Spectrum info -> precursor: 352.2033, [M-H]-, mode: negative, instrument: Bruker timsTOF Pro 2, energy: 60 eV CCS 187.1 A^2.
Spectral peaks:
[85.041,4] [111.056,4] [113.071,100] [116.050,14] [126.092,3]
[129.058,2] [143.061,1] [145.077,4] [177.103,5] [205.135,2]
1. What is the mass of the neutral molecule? 353.2103
2. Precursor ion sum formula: C21H26N3O2-
3. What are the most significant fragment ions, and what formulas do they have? 177.103 C10H13N2O-; 116.050 C8H6N-; 113.071 C5H9N2O-
4. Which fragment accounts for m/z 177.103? C10H13N2O-
5. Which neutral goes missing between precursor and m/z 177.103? C11H13NO
6. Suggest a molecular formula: C21H27N3O2
7. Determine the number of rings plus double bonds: 10
8. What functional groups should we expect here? amide; benzene ring; indole; pyrrolidine
9. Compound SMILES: O=C(NCc1cc2ccccc2[nH]1)C1CCCN1C(=O)C1CCCCC1
10. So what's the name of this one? 1-cyclohexanecarbonyl-N-[(1H-indol-2-yl)methyl]pyrrolidine-2-carboxamide
